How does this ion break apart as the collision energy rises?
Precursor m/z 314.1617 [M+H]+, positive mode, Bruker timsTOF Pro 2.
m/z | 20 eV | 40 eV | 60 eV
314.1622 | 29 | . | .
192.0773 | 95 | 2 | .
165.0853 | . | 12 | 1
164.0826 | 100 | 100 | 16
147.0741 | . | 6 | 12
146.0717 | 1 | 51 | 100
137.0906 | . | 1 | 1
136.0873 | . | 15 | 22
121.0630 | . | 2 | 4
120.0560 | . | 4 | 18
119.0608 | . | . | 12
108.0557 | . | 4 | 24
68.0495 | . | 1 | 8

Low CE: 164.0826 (C8H10N3O+) most intense. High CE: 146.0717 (C8H8N3+) most intense.
- What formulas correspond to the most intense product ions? 192.0773 C9H10N3O2+, 164.0826 C8H10N3O+, 146.0717 C8H8N3+, 136.0873 C7H10N3+, 120.0560 C6H6N3+, 119.0608 C7H7N2+, 108.0557 C5H6N3+
- Formula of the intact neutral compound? C16H19N5O2
- Please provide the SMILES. Cc1ccc(CNC(=O)C2CC(O)CN2c2ccncn2)nc1
